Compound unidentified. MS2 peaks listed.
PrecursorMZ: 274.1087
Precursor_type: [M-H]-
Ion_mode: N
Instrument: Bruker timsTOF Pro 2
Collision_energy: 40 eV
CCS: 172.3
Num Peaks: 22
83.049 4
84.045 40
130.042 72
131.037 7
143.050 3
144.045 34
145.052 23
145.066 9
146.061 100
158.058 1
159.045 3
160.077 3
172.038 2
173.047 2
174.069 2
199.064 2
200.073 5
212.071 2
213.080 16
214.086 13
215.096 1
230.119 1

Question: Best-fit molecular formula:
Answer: C15H17NO4
Question: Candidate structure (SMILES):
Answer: COc1cccc2c1CCC2NC(=O)C1(C(=O)O)CC1
